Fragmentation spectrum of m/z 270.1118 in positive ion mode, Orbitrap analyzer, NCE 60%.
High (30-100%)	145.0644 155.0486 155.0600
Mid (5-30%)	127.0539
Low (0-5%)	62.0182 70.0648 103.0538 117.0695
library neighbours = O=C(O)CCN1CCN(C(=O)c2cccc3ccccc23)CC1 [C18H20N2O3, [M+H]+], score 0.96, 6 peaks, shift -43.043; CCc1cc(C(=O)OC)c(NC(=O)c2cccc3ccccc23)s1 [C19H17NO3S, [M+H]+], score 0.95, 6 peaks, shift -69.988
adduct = [M+H]+
candidate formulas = C14H17F2NS (-1.7 ppm), C11H24ClNS2 (+2.4 ppm), C16H15NO3 (-2.5 ppm), C8H17ClFN5O2 (-3.6 ppm); 11 CHNOPSFCl formulas within 5 ppm
formula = C16H15NO3
fragments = 155.0486 C11H7O+; 127.0539 C10H7+
groups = carboxylic acid, amide, benzene ring
smiles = O=C(NC1(C(=O)O)CCC1)c1ccc2ccccc2c1
